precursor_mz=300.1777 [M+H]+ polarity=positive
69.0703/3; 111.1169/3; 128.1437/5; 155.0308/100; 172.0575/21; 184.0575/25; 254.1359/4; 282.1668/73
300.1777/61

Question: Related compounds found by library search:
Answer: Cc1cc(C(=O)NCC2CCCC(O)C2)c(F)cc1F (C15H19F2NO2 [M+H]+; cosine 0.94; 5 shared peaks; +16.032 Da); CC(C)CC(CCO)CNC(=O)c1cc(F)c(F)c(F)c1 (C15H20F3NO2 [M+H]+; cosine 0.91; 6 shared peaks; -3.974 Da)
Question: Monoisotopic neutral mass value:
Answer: 299.1697
Question: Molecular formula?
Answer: C16H23F2NO2
Question: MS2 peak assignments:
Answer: 282.1668 C16H22F2NO+; 184.0575 C9H8F2NO+; 172.0575 C8H8F2NO+; 155.0308 C8H5F2O+; 128.1437 C8H18N+
Question: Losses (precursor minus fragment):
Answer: H2O (water) to 282.1668
Question: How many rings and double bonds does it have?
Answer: 5
Question: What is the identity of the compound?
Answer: N-(2,2-diethyl-4-hydroxybutyl)-2,4-difluoro-5-methylbenzamide
Question: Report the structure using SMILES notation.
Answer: OCCC(CC)(CC)CNC(=O)c1cc(C)c(F)cc1F
Question: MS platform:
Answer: Bruker timsTOF Pro 2
Question: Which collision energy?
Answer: 20 eV
Question: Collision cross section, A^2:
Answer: 167.7
